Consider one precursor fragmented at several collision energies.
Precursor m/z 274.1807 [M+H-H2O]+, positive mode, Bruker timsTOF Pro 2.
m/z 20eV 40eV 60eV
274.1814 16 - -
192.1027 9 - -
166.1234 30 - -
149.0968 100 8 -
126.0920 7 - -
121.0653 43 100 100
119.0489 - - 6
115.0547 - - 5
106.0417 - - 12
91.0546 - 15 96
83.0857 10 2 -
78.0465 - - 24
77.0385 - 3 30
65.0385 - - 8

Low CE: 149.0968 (C10H13O+) most intense. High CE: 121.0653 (C8H9O+) most intense.
{"fragments": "166.1234 C10H16NO+, 149.0968 C10H13O+, 121.0653 C8H9O+, 106.0417 C7H6O+, 91.0546 C7H7+, 78.0465 C6H6+, 77.0385 C6H5+", "formula": "C17H25NO3", "smiles": "COc1cccc(CC(C)NC(=O)CC2(O)CCCC2)c1", "name": "2-(1-hydroxycyclopentyl)-N-[1-(3-methoxyphenyl)propan-2-yl]acetamide"}
